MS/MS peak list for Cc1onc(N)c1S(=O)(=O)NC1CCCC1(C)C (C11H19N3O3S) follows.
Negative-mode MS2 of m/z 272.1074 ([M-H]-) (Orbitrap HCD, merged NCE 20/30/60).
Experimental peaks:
63.962;0.42 O2S-|64.970;0.30 HO2S-|111.020;0.04|137.108;0.04|158.064;0.02 C7H12NOS-|176.074;0.21 C7H14NO2S-|272.107;1.00 C11H18N3O3S-
